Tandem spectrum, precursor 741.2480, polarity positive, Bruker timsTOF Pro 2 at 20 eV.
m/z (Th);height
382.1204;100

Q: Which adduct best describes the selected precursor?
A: [2M+Na]+
Q: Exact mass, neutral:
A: 359.1304
Q: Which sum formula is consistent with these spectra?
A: C18H21N3O3S
Q: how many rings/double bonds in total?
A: 10
